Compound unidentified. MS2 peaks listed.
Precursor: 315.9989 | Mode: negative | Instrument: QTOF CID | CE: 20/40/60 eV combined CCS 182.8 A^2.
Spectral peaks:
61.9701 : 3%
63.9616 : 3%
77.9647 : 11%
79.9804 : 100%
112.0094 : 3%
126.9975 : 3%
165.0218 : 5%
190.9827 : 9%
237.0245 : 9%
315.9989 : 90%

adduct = [M-H]-
formula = C11H12ClN3O2S2
smiles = Cc1nc(NCc2ccccc2Cl)sc1S(N)(=O)=O
name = 2-{[(2-chlorophenyl)methyl]amino}-4-methyl-1,3-thiazole-5-sulfonamide
